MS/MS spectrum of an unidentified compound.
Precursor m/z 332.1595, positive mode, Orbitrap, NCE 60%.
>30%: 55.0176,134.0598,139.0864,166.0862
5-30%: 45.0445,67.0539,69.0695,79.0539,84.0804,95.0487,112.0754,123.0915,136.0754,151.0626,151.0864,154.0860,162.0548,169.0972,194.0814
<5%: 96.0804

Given [M+H]+, one obtains M = 332.1595 - 1.0073 = 331.1522 Da.
My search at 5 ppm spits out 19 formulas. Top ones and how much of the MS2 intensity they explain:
C11H22N7O3P +0.1 ppm, 100%
C12H22ClN7O2 -0.4 ppm, 99%
C10H18FN9O3 +1.7 ppm, 100%
C17H21N3O4 -3.0 ppm, 100%
Equal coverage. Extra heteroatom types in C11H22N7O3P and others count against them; C17H21N3O4 stands (-3.0 ppm, RDBE 9).
Fragment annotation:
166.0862 C9H12NO2+, loss of C8H10N2O2
139.0864 C7H11N2O+, loss of C10H11NO3
136.0754 C8H10NO+, loss of C9H12N2O3
134.0598 C8H8NO+, loss of C9H14N2O3
112.0754 C6H10NO+, loss of C11H12N2O3
Assign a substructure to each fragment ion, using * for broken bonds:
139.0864 *n1cnc(C(C)C)cc1=O
We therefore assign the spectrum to COc1cc(NC(=O)Cn2cnc(C(C)C)cc2=O)cc(OC)c1, a compound of formula C17H21N3O4.
